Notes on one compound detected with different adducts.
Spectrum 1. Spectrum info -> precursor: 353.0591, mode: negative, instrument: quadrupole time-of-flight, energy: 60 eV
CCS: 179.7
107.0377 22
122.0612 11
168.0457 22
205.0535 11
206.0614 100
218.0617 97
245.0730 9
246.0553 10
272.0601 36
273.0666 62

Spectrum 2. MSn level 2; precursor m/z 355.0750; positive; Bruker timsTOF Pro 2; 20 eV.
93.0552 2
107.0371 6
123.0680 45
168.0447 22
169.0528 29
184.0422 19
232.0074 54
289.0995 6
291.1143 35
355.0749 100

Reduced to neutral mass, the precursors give 354.0664 from 353.0591 as [M-H]-; 354.0677 from 355.0750 as [M+H]+.
{"formula": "C18H14N2O4S", "fragments": "from the [M+H]+ precursor, 232.0074 C11H6NO3S+; 168.0447 C11H6NO+; 123.0680 C7H9NO+; 107.0371 C6H5NO+", "smiles": "COc1cccc(NS(=O)(=O)c2ccc3c4c(cccc24)C(=O)N3)c1"}
